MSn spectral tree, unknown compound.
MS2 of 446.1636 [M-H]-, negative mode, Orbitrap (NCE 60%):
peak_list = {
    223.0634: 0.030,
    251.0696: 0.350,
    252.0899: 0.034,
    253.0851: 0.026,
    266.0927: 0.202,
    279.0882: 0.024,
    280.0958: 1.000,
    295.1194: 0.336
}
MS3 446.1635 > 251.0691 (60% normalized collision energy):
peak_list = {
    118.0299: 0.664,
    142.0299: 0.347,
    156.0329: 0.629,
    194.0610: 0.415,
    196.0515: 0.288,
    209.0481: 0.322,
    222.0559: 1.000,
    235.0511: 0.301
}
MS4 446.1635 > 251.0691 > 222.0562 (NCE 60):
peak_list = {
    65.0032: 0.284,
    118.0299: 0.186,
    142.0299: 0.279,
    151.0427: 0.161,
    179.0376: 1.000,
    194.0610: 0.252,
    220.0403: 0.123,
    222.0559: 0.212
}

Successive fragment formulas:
C24H21FN5O3- -(C10H12FN2O)-> C14H9N3O2- -(HN2)-> C14H8NO2-
Q: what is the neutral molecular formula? C24H22FN5O3. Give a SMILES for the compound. n12[nH]c(-c3ccc(OC)cc3)cc1nc1c(c2=O)CN(C(=O)NCc2cccc(F)c2)CC1.
